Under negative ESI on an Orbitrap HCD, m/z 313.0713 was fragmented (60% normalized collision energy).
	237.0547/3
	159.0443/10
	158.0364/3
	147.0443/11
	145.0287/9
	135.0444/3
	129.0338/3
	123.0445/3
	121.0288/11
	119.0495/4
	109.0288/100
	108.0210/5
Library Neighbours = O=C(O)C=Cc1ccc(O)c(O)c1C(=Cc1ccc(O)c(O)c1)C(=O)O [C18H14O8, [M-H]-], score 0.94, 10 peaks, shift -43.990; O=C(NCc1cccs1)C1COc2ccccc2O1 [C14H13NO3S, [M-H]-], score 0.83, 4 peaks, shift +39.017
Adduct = [M-H]-
Neutral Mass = 314.0790
Candidate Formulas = C9H18N2O8S (+0.6 ppm), C17H14O6 (-1.5 ppm), C9H17F2N4O2PS (+2.5 ppm), C12H17F3O4S (-4.4 ppm); 34 CHNOPSFCl formulas within 5 ppm
Formula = C17H14O6
Precursor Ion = C17H13O6-
Fragments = 159.0443 C10H7O2-, 147.0443 C9H7O2-, 109.0288 C6H5O2-
Class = Stilbenes
Smiles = O=C(O)C=Cc1ccc(O)c(O)c1C=Cc1ccc(O)c(O)c1
Name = salvianolic acid F
